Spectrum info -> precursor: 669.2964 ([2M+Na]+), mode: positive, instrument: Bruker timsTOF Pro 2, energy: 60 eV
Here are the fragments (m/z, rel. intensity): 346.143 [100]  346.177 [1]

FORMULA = C17H22FNO4
